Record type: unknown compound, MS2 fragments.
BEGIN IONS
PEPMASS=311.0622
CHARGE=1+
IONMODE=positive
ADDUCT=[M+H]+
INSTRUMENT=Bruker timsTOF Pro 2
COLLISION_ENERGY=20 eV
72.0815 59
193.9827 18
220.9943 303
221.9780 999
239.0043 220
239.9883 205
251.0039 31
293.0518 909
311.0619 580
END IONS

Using [M+H]+, the arithmetic 311.0622 - 1.0073 gives 310.0549 Da for M.
Within 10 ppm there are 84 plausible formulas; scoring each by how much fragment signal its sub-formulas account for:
C11H10N4O7 -0.1 ppm, 100%
C8H14ClF3N2O5 +1.9 ppm, 100%
C14H15ClN2O2S +2.1 ppm, 100%
C7H14F3N2O6P +2.5 ppm, 100%
C14H15ClN2O2S or C11H10N4O7? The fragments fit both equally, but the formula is C14H15ClN2O2S (+2.1 ppm, RDBE 8).
Identify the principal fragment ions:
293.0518 C14H14ClN2OS+, loss of water (H2O)
251.0039 C11H8ClN2OS+, loss of C3H8O
239.0043 C10H8ClN2OS+, loss of C4H8O
221.9780 C10H5ClNOS+, loss of C4H11NO
220.9943 C10H6ClN2S+, loss of C4H10O2
72.0815 C4H10N+, loss of C10H6ClNO2S
ID: N(C(=O)c1csc(-c2ccc(Cl)cc2)n1)C(CC)CO  FORMULA: C14H15ClN2O2S
